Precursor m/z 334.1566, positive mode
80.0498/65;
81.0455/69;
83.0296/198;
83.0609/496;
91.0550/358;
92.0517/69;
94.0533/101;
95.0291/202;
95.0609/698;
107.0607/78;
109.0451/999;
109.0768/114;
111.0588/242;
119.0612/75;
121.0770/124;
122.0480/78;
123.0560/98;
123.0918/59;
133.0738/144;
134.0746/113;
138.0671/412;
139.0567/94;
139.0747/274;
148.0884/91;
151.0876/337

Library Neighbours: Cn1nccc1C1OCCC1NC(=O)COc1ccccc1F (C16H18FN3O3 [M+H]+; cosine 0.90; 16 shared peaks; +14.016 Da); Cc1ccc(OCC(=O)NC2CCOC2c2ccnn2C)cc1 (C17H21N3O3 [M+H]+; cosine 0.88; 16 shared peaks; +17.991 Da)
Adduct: [M+H]+
Candidate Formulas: C17H20FN3O3 (+1.4 ppm), C14H21F2N3O4 (-2.1 ppm), C15H17F2N7 (-6.1 ppm); 46 CHNOPSFCl formulas within 10 ppm
Formula: C17H20FN3O3
Smiles: Cc1ccc(F)c(OCC(=O)NC2CCOC2c2ccnn2C)c1
Instrument: Bruker timsTOF Pro 2
Collision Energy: 60 eV
Ccs: 181.8
